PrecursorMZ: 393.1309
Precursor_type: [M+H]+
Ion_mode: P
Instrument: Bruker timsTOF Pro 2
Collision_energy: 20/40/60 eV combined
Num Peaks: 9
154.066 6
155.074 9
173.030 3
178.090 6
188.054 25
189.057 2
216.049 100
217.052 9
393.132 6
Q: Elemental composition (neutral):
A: C19H24N2O3S2
Q: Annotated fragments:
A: 216.049 C12H10NOS+, 188.054 C11H10NS+, 178.090 C7H16NO2S+
Q: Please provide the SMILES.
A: CC1(C)CCN(C(=O)c2c(-n3cccc3)sc3c2CCC3)CCS1(=O)=O
